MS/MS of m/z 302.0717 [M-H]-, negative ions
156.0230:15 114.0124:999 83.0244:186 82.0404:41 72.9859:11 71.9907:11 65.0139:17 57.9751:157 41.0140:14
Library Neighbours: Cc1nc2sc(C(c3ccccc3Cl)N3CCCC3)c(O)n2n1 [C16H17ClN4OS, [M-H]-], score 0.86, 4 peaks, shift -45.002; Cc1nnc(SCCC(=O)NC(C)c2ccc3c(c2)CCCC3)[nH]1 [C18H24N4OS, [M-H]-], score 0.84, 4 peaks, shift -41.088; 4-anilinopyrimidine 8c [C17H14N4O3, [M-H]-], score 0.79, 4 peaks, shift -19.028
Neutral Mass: 303.0790
Formula: C13H13N5O2S
Fragments: 83.0244 C3H3N2O-
Name: N-{5-[2-(2-benzylidenehydrazino)-2-oxoethyl]-1,3,4-thiadiazol-2-yl}acetamide
Smiles: CC(=O)Nc1nnc(CC(=O)NN=Cc2ccccc2)s1
Instrument: Orbitrap ID-X
Collision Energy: 60% (normalized)
